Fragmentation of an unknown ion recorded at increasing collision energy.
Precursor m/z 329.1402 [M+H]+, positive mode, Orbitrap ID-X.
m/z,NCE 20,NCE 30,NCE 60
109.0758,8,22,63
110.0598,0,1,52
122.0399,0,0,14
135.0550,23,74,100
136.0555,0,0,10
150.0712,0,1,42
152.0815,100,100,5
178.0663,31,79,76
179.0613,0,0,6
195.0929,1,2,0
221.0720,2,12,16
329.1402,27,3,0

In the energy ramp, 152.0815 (C7H10N3O+) starts as the base peak and 135.0550 (C7H7N2O+) ends as it.
fragments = 221.0720 C11H10FN2O2+, 178.0663 C10H9FNO+, 152.0815 C7H10N3O+, 150.0712 C9H9FN+, 135.0550 C7H7N2O+, 122.0399 C7H5FN+, 109.0758 C6H9N2+
formula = C17H17FN4O2
smiles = Cc1cccnc1NC(=O)NC1CC(=O)N(c2cccc(F)c2)C1
